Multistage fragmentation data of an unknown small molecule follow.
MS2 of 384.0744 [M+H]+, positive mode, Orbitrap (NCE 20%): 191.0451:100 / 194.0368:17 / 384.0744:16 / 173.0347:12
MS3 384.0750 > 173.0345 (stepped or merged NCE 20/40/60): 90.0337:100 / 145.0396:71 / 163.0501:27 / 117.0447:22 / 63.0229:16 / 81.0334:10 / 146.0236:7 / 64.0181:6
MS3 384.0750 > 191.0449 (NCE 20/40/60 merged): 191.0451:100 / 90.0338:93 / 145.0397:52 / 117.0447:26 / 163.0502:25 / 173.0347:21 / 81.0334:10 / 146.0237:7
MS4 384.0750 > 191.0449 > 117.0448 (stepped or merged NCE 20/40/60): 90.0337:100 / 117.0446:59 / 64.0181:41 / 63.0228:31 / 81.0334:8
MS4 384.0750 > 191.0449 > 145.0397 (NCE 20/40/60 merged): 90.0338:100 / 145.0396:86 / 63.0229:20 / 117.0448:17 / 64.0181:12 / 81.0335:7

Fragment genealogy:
C19H15ClN3O4+ -(C10H10ClNO2)-> C9H5N2O2+
C19H15ClN3O4+ -(C10H8ClNO)-> C9H7N2O3+ -(C2H2O3)-> C7H5N2+
C19H15ClN3O4+ -(C10H8ClNO)-> C9H7N2O3+ -(CH2O2)-> C8H5N2O+
Formula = C19H14ClN3O4
Smiles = c1cccc2c(C(=O)OC3CCN(c4ccccc4Cl)C3=O)n[nH]c(=O)c12
